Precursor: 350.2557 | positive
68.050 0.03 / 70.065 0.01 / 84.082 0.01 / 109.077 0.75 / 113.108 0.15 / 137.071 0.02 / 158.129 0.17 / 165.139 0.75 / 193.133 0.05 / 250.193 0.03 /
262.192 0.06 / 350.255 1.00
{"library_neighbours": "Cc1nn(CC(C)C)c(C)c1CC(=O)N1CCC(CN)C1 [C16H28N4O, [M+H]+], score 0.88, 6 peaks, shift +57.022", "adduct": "[M+H]+", "neutral_mass": "349.2478", "formula": "C18H31N5O2", "smiles": "Cc1nn(CC(C)C)c(C)c1CC(=O)N1CCCN(CC(N)=O)CC1", "name": "2-(4-{2-[3,5-dimethyl-1-(2-methylpropyl)-1H-pyrazol-4-yl]acetyl}-1,4-diazepan-1-yl)acetamide", "instrument": "Bruker timsTOF Pro 2", "collision_energy": "20/40/60 eV combined", "ccs": "183.2"}
